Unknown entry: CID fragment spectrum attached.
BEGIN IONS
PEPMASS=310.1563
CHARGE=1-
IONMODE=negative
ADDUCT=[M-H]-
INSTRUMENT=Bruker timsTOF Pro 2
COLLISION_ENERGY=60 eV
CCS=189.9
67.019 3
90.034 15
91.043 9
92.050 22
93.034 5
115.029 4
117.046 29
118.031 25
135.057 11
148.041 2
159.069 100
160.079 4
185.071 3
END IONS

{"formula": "C18H21N3O2", "smiles": "O=C(NCc1ccc(C)n1C)c1ccc(NC(=O)C2CC2)cc1"}
